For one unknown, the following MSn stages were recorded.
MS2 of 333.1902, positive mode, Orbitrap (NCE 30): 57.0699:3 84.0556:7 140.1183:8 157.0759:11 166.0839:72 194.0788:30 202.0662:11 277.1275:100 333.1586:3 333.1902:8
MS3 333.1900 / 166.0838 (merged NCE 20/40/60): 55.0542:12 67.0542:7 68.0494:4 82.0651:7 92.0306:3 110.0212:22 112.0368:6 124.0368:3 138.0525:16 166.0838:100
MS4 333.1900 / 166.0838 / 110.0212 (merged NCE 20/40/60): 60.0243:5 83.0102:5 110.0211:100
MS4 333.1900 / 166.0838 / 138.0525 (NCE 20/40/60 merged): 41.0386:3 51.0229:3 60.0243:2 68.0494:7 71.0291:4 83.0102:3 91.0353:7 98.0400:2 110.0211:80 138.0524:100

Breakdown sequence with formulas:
C15H24F3N4O+, minus C8H13N3O gives C7H11F3N+, minus C4H8 gives C3H3F3N+
C15H24F3N4O+, minus C8H13N3O gives C7H11F3N+, minus C2H4 gives C5H7F3N+
ADDUCT: [M+H]+
FORMULA: C15H23F3N4O
SMILES: CC(C)(C)n1cc(NC(=O)C2CCCN(CC(F)(F)F)C2)cn1
